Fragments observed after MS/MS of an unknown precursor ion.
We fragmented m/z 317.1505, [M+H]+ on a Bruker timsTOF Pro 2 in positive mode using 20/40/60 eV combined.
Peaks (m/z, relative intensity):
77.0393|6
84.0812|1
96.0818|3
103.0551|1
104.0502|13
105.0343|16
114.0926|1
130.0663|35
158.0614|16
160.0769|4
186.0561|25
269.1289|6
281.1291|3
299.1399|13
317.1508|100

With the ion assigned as [M+H]+, the free molecule has mass 317.1505 - 1.0073 = 316.1432.
A 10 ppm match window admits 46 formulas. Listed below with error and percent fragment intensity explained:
C10H20N8O2S +0.7 ppm, 84%
C17H20N2O4 +2.9 ppm, 98%
C15H17FN6O -4.9 ppm, 91%
C10H17FN8O3 +7.8 ppm, 87%
Fragment-based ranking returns C17H20N2O4; error = +2.9 ppm, RDBE = 9.
Annotated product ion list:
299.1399 C17H19N2O3+, loss of water (H2O)
186.0561 C11H8NO2+, loss of C6H13NO2
158.0614 C10H8NO+, loss of C7H13NO3
130.0663 C9H8N+, loss of C8H13NO4
104.0502 C7H6N+, loss of C10H15NO4
Fragment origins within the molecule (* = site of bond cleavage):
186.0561 *C(=O)c1oc(-c2ccccc2)nc1C
158.0614 *c1oc(-c2ccccc2)nc1C
Taken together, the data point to c1(C(=O)N2CCCC(O)(CO)C2)oc(-c2ccccc2)nc1C (C17H20N2O4).
